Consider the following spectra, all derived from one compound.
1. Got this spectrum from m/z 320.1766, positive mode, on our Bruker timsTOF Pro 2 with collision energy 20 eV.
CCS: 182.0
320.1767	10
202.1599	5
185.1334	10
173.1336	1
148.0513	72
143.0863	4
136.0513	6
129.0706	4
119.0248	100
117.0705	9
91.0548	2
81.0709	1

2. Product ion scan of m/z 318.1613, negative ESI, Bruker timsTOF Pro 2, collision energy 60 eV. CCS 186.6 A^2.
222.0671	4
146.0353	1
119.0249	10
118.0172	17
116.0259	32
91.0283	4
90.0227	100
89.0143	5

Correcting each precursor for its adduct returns 319.1693 from 320.1766 as [M+H]+, 319.1686 from 318.1613 as [M-H]-.
Question: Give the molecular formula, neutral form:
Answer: C20H21N3O
Question: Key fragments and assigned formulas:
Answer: from the [M-H]- precursor, 119.0249 C6H3N2O-; 118.0172 C6H2N2O-; 116.0259 C6H2N3-; 90.0227 C5H2N2-; 89.0143 C5HN2-
Question: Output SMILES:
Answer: N#Cc1cc(C(=O)N2CC3(CCCCC3)C2c2ccccc2)c[nH]1
